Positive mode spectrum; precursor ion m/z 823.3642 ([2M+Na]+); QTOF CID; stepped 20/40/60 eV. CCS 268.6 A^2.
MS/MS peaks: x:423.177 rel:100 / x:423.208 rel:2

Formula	C19H24N6O4
